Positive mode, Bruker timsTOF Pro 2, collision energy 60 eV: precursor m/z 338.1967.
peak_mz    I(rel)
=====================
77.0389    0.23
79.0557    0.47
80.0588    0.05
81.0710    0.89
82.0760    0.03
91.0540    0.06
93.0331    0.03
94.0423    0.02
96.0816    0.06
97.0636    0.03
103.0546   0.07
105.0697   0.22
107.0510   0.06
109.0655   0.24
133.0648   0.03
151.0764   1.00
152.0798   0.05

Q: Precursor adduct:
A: [M+H]+
Q: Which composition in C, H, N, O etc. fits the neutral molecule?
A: C18H27NO5
Q: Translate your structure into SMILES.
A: CC(C)c1cc(C(=O)NC2(C(=O)O)CC(OCC)C2(C)C)c(C)o1
